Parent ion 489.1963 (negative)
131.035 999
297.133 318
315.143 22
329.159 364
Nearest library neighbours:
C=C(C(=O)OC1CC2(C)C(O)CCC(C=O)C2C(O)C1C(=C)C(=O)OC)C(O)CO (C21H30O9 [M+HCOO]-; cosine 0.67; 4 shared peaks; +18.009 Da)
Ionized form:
[M+HCOO]-
Which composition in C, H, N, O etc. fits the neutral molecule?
C21H32O10
What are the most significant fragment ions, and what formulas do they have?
329.159 C16H25O7-, 297.133 C15H21O6-, 131.035 C5H7O4-
Substructures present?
ester; alcohol; methoxy
Proposed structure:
C=C(C(=O)OC1CC2(C)C(O)CCC(O)(CO)C2C(O)C1C(=C)C(=O)OC)C(O)CO
Which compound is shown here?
challenge-189
Instrument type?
Orbitrap ID-X
Collision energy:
15% (normalized)
